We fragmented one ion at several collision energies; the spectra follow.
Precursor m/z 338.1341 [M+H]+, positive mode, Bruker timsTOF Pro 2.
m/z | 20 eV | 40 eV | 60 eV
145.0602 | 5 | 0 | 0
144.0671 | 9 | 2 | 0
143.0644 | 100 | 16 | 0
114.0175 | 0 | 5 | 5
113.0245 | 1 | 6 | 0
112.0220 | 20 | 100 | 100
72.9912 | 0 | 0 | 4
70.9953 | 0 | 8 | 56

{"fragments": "112.0220 C5H6NS+", "formula": "C16H20FN3O2S", "smiles": "Cc1nc(CN(C)C(=O)NC(C)COc2ccccc2F)cs1", "name": "1-[1-(2-fluorophenoxy)propan-2-yl]-3-methyl-3-[(2-methyl-1,3-thiazol-4-yl)methyl]urea"}
